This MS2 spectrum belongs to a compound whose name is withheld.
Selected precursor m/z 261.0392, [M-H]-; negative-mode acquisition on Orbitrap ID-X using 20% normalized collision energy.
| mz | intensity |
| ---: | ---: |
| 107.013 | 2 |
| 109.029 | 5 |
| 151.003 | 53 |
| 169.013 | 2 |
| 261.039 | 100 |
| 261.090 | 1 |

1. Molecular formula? C13H10O6
2. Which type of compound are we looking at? Benzenoids / Benzene and substituted derivatives
3. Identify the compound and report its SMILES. O=C(c1ccc(O)c(O)c1)c1c(O)cc(O)cc1O
4. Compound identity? Maclurin
5. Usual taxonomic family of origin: Clusiaceae
